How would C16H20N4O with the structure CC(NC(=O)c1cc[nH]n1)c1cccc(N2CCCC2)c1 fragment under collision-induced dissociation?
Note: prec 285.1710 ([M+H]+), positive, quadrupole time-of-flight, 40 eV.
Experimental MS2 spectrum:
95.0241 -> 105 = C4H3N2O+; 105.0703 -> 50 = C8H9+; 130.0652 -> 34 = C9H8N+; 132.0812 -> 182 = C9H10N+;
145.0885 -> 37 = C10H11N+; 146.0963 -> 38 = C10H12N+; 172.1123 -> 279 = C12H14N+; 174.1281 -> 999 = C12H16N+
CCS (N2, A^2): 173.1
